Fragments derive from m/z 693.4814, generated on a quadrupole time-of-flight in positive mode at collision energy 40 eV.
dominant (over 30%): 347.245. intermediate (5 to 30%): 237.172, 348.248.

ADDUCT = [2M+H]+
FORMULA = C19H30N4O2
SMILES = Cc1n[nH]c(C)c1CC(=O)N1CCC(NC(=O)C2CCCCC2)CC1
